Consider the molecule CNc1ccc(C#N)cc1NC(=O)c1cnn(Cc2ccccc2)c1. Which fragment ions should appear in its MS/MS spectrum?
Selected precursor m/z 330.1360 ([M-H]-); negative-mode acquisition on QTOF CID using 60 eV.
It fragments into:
206.0475   6 (C11H4N5-) | 205.0385   15 | 193.0519   100 (C11H5N4-) | 180.0431   4 | 172.0514   11 (C9H6N3O-) | 166.0403   6 | 157.0281   78 (C8H3N3O-) | 142.0407   39 (C8H4N3-) | 131.0497   28 | 129.0335   23 | 115.0298   3 (C7H3N2-) | 102.0220   5
Ion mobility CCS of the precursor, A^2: 190.3
